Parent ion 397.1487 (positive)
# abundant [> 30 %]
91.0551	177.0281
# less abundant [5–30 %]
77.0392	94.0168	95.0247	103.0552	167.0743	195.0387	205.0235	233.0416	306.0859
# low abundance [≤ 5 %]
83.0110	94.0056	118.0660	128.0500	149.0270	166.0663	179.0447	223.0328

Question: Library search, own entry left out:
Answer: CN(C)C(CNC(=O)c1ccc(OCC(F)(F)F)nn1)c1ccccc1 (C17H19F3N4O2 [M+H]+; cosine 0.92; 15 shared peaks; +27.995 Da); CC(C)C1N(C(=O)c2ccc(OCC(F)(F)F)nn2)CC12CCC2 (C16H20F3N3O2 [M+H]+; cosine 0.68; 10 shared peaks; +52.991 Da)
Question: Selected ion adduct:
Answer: [M+H]+
Question: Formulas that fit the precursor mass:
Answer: C18H19F3N4O3 (+1.3 ppm), C15H26ClF5N2S (-2.8 ppm), C12H24N6O7S (-3.3 ppm), C9H24F3N8O2PS (-4.6 ppm); 143 CHNOPSFCl formulas within 10 ppm
Question: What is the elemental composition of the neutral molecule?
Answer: C18H19F3N4O3
Question: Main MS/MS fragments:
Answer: 306.0859 C15H11F3N3O+, 205.0235 C7H4F3N2O2+, 177.0281 C6H4F3N2O+
Question: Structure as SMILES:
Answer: CN(C)C(=O)C(Cc1ccccc1)NC(=O)c1ccc(OCC(F)(F)F)nn1
Question: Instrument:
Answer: Bruker timsTOF Pro 2
Question: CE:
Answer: 60 eV
Question: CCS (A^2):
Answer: 192.0
